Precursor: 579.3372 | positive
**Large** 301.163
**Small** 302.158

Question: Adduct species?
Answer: [2M+Na]+
Question: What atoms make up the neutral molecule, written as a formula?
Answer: C14H22N4O2
Question: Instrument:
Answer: Bruker timsTOF Pro 2
Question: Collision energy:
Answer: 40 eV
Question: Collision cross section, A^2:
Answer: 258.7
